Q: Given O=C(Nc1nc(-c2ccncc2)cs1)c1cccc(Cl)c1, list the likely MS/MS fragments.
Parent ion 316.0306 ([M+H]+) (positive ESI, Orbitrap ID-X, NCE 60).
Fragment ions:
Ion m/z	Height
316.0306	10.6
204.0229	4.1
179.0275	13.7
178.0435	5.0
177.0356	30.2
176.0279	18.8
151.0324	22.9
139.0057	13.8
138.9945	100.0
136.0215	3.2
129.0101	11.2
124.0216	3.1
106.0525	10.1
105.0447	13.7
